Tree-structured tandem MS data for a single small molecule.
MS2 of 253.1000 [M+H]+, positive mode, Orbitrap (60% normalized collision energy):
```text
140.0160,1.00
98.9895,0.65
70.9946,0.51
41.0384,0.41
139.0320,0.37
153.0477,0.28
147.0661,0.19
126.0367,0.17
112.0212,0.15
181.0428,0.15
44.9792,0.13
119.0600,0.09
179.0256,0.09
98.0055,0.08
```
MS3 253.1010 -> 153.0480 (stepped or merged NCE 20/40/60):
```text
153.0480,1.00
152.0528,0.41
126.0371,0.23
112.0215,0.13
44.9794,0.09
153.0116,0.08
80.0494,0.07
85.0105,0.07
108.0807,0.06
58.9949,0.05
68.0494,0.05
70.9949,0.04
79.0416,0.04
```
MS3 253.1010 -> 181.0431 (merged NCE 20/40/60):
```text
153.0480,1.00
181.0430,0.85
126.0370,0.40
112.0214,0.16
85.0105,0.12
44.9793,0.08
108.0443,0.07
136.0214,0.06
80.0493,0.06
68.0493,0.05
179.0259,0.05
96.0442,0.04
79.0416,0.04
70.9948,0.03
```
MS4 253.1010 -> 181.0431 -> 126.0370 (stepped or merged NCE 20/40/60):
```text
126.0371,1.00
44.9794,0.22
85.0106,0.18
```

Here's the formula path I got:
C12H17N2O2S+ -(C5H8O2)-> C7H9N2S+
C12H17N2O2S+ -(C4H8O)-> C8H9N2OS+ -(C2HNO)-> C6H8NS+
Formula: C12H16N2O2S
Smiles: C1OCC1N(C(=O)c1c(C)nsc1C)C1CC1
